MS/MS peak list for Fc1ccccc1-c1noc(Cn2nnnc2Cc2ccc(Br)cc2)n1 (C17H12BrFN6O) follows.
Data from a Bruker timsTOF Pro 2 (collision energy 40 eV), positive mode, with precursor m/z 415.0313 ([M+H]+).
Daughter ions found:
tall [over 30%]: 149.0515 / 168.9651 | medium [5 to 30%]: 122.0404 / 135.0354 | short [up to 5%]: 95.0299 / 102.0341 / 121.0324 / 137.0516 / 147.0482 / 161.0518 / 163.0312 / 222.9870
